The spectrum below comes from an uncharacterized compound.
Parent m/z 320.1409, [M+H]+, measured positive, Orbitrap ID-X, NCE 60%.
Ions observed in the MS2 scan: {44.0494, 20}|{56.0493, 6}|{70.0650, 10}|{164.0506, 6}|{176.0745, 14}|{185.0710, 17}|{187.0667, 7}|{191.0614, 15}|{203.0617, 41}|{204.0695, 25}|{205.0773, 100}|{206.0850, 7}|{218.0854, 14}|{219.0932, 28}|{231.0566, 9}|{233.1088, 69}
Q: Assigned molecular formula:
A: C16H18FN3O3
Q: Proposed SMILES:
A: CCn1cc(C(=O)O)c(=O)c2cc(F)c(N3CCNCC3)cc21
Q: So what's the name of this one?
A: norfloxacin
